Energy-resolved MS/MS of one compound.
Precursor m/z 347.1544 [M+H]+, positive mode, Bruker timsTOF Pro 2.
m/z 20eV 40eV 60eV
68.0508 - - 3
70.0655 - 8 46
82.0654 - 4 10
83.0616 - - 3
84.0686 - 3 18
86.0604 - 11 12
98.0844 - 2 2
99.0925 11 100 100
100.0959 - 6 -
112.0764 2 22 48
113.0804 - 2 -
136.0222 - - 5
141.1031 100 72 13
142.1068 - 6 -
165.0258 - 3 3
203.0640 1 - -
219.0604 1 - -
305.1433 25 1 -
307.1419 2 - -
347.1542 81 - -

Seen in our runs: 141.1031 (C7H13N2O+) tops the low-energy scan, 99.0925 (C5H11N2+) tops the high-energy scan.
FRAGMENTS	305.1433 C15H21N4OS+, 141.1031 C7H13N2O+, 112.0764 C6H10NO+, 99.0925 C5H11N2+, 86.0604 C4H8NO+, 84.0686 C4H8N2+, 70.0655 C4H8N+
FORMULA	C17H22N4O2S
SMILES	CC(=O)N1CCN(CC(=O)NCCc2nc3ccccc3s2)CC1
